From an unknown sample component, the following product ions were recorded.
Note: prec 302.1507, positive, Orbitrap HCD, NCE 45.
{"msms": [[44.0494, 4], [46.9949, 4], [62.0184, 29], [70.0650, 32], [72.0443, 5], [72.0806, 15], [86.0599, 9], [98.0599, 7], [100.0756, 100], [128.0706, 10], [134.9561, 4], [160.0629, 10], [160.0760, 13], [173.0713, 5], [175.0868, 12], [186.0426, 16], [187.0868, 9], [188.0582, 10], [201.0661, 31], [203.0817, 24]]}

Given [M+H]+, one obtains M = 302.1507 - 1.0073 = 301.1434 Da.
14 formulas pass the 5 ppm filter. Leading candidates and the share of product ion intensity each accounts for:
C9H19N9OS +0.3 ppm, 62%
C8H21ClFN7O2 +1.6 ppm, 67%
C16H19N3O3 +2.6 ppm, 89%
C13H23ClF3NO +4.6 ppm, 66%
C8H23N5O5S +4.8 ppm, 66%
C16H19N3O3 is favoured by the fragmentation data (+2.6 ppm; RDBE 9).
Working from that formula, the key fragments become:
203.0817 C11H11N2O2+, loss of C5H9NO
201.0661 C11H9N2O2+, loss of C5H11NO
186.0426 C10H6N2O2+, loss of C6H14NO
100.0756 C5H10NO+, loss of C11H10N2O2; methylene-morpholinium
70.0650 C4H8N+, loss of C12H12N2O3
Spectrum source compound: COc1ccc(NC(=O)C2CN(C)CCO2)c2cccnc12, C16H19N3O3.
